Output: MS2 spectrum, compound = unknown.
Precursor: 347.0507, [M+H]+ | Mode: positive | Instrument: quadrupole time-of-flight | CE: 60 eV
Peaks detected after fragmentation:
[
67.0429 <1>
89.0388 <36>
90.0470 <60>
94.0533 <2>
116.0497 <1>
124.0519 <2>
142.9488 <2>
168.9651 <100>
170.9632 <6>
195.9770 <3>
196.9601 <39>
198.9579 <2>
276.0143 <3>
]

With [M+H]+ as the ion type, we get M = 347.0507 - 1.0073 = 346.0434.
The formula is C15H15BrN4O (+1.4 ppm, RDBE 10).
Annotated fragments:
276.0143 C12H11BrN3+, loss of C3H5NO
196.9601 C8H6BrO+, loss of C7H10N4
168.9651 C7H6Br+, loss of C8H10N4O
90.0470 C7H6+, loss of C8H10BrN4O
89.0388 C7H5+, loss of C8H11BrN4O
Cleaved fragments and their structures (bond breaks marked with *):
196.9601 *C(=O)c1cccc(C)c1Br
168.9651 *c1cccc(C)c1Br
90.0470 *c1cccc(C)c1*
89.0388 *c1cccc(C)c1*
Note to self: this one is Cc1cccc(C(=O)Nc2cc(C)n(CCC#N)n2)c1Br, C15H15BrN4O.
